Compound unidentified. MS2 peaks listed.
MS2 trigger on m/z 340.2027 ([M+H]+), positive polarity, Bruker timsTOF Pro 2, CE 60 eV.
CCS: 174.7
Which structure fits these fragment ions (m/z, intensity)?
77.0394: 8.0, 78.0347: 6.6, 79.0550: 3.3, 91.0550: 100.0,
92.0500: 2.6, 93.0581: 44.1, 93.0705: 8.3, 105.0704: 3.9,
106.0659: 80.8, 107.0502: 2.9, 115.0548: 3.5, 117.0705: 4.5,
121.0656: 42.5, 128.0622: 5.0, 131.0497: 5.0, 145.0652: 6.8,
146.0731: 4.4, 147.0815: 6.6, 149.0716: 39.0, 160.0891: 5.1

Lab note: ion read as [M+H]+, so M = 340.2027 - 1.0073 = 339.1954 Da.
Taking C20H25N3O2 from the 29 candidates at 10 ppm (+2.2 ppm error, RDBE 10).
Diagnostic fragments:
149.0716 C8H9N2O+, loss of C12H17NO
121.0656 C8H9O+, loss of C12H17N3O
106.0659 C7H8N+, loss of C13H18N2O2
93.0581 C6H7N+, loss of C14H19N2O2
91.0550 C7H7+, loss of C13H19N3O2; benzyl/tropylium
Observed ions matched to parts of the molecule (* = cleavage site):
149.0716 *C(=O)NCCc1cccnc1
121.0656 *Cc1ccccc1OC
106.0659 *CCc1cccnc1
93.0581 *Cc1cccnc1
What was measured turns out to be COc1ccccc1CC1CCCN1C(=O)NCCc1cccnc1, i.e. C20H25N3O2.
Can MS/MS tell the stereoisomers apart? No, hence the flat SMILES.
